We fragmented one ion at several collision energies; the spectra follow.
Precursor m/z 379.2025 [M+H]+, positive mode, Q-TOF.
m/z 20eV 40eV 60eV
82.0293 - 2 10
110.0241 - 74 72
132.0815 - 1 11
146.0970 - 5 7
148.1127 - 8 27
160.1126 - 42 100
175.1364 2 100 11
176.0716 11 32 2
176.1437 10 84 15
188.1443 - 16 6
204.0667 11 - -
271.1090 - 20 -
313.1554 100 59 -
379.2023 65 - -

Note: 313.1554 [C18H21N2O3+] is the top peak at low CE, replaced by 160.1126 [C11H14N+] once the energy is high.
FORMULA: C23H26N2O3
SMILES: CC(C)c1ccc2c(c1)CCCN2C(=O)CN1C(=O)C2C3C=CC(C3)C2C1=O
